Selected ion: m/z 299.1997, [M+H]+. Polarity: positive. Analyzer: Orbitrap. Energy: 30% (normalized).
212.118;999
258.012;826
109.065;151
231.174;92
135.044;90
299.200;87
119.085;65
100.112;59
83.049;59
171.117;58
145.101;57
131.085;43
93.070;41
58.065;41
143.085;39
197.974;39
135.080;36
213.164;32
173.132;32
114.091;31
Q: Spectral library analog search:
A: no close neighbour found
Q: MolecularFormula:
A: C20H26O2
Q: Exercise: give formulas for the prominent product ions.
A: 231.174 C16H23O+; 119.085 C9H11+; 109.065 C7H9O+
Q: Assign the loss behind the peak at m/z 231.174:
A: C4H4O
Q: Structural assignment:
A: C#CC1(O)CCC2C3CCC4=CC(=O)CCC4C3CCC21C
Q: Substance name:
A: norethindrone
